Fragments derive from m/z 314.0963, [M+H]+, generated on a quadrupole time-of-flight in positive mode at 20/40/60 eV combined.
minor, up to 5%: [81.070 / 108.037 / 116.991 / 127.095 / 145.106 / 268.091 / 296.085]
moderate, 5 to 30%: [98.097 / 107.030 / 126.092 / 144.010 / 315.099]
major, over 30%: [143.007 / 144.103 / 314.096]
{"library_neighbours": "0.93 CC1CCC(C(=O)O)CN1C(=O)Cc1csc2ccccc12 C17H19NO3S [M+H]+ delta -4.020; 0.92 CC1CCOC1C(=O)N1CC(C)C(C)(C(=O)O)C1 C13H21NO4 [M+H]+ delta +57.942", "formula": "C15H17ClFNO3", "groups": "carboxylic acid; amide; benzene ring; piperidine; aryl fluoride; aryl chloride", "smiles": "CC1CCC(C(=O)O)CN1C(=O)Cc1c(F)cccc1Cl"}
